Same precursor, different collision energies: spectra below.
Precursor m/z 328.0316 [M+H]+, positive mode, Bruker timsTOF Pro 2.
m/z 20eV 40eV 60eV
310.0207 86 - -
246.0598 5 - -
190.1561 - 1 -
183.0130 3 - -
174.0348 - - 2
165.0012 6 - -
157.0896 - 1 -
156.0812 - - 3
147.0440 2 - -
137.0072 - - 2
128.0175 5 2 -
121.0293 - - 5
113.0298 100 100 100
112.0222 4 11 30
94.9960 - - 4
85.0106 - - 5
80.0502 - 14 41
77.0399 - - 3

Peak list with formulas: 310.0207 C13H12NO4S2+, 113.0298 C5H7NS+, 112.0222 C5H6NS+. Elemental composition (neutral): C13H13NO5S2. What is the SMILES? Cc1cc(C(=O)O)c(O)c(S(=O)(=O)Nc2cscc2C)c1. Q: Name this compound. 2-hydroxy-5-methyl-3-[(4-methylthiophen-3-yl)sulfamoyl]benzoic acid.
